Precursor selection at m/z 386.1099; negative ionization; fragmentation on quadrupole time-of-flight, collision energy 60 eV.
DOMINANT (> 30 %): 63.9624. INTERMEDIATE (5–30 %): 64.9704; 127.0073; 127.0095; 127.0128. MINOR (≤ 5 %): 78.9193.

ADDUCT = [M+HCOO]-
FORMULA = C16H23NO3S2
FRAGMENTS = 64.9704 HO2S-, 63.9624 O2S-
SMILES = O=C(CC1CS(=O)(=O)C1)NCC1(c2cccs2)CCCCC1
